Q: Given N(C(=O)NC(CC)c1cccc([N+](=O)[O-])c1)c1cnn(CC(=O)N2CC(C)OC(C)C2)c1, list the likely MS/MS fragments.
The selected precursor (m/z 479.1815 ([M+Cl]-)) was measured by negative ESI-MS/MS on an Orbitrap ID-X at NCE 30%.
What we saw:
strong (>30%): 205.0611
medium (5-30%): 160.0396 175.0633 [C8H7N4O-] 237.1348 [C11H17N4O2-] 339.0668
